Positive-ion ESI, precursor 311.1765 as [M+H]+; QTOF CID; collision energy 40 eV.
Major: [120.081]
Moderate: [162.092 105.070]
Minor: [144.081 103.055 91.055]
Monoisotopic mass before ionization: 310.1681. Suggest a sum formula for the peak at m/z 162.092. C10H12NO+. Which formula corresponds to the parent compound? C19H22N2O2. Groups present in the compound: amide, benzene ring. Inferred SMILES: CC(=O)Nc1cccc(C(C)NC(=O)CCc2ccccc2)c1. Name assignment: N-[1-(3-acetamidophenyl)ethyl]-3-phenylpropanamide.
